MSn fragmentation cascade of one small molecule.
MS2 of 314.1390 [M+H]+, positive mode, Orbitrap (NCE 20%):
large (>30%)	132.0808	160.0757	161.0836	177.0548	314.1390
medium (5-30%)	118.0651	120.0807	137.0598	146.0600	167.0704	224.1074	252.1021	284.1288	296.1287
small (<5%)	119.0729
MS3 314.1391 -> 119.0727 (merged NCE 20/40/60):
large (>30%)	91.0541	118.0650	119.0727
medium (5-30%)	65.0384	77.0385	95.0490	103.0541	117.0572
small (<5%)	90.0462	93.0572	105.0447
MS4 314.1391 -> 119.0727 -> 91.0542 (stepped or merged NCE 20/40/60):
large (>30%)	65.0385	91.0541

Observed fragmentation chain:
C18H20NO4+ -(C10H11O4)-> C8H9N+ -(CH2N)-> C7H7+
Empirical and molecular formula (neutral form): C18H19NO4
Elucidated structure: c1cccc2c1N(C(=O)COc1ccc(CO)cc1OC)CC2
